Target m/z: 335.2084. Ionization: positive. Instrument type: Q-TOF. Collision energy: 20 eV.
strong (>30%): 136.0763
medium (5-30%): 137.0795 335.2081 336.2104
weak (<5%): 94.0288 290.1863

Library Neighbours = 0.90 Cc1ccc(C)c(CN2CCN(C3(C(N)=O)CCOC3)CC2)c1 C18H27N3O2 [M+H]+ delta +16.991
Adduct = [M+H]+
Formula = C17H26N4O3
Neutral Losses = CH3NO (formamide (or NH3 + CO)) to 290.1863
Groups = amide, tertiary amine, piperazine
Smiles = O=C(N)C1(N2CCN(C(=O)c3cccn3C(C)C)CC2)CCOC1
